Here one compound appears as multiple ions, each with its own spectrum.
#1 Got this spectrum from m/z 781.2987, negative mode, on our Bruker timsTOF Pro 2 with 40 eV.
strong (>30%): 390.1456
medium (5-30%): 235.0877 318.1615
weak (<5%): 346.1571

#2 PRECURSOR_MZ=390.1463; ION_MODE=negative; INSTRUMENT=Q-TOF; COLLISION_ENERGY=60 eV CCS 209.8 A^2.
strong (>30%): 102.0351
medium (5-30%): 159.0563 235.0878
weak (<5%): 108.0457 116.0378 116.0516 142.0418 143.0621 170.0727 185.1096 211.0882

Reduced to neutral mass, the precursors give 391.1530 from 781.2987 as [2M-H]-, 391.1536 from 390.1463 as [M-H]-.
formula	C22H21N3O4
fragments	from the [2M-H]- precursor, 390.1456 C22H20N3O4-, 318.1615 C20H20N3O-, 235.0877 C15H11N2O-
smiles	Cc1ccc(-c2nnc(-c3ccc(C(=O)N4CCCCC4C(=O)O)cc3)o2)cc1
